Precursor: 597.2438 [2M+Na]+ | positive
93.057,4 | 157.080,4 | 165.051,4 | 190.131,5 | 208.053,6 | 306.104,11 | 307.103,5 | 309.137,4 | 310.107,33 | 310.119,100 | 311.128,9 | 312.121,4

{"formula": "C15H17N3O3", "smiles": "o1nc(C)cc1C1CCCN1C(=O)c1cncc(C)c1O", "instrument": "Bruker timsTOF Pro 2", "collision_energy": "stepped 20/40/60 eV", "ccs": "234.2"}
